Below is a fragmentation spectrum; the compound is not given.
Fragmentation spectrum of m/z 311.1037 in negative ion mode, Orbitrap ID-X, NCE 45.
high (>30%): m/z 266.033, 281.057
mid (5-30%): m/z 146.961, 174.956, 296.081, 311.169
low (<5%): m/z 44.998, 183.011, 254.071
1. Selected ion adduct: [M-H]-
2. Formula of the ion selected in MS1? C17H15N2O4-
3. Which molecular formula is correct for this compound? C17H16N2O4
4. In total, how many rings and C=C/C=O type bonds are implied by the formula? 11
5. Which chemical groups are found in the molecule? amide; methoxy; benzene ring
6. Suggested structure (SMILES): COc1ccc(-c2nc3ccc(NC(C)=O)cc3o2)cc1OC
